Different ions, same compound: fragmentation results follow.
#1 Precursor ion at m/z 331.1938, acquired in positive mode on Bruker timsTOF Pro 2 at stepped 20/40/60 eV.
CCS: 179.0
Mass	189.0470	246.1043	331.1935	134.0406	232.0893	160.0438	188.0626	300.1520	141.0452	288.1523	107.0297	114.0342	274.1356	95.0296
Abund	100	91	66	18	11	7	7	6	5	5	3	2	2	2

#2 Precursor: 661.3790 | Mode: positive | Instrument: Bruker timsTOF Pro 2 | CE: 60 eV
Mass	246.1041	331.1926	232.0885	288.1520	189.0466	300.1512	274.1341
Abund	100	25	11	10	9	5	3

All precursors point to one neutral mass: 330.1865 from 331.1938 as [M+H]+; 330.1859 from 661.3790 as [2M+H]+.
- Anyone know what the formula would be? C18H23FN4O
- Fragment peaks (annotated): from the [2M+H]+ precursor, 331.1926 C18H24FN4O+; 300.1512 C17H19FN3O+; 246.1041 C13H13FN3O+; 232.0885 C12H11FN3O+
- Propose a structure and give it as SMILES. CC(C)C1CN(C(=O)c2ccn(-c3ccccc3F)n2)CCN1C
- Chemical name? 4-[1-(2-fluorophenyl)-1H-pyrazole-3-carbonyl]-1-methyl-2-(propan-2-yl)piperazine
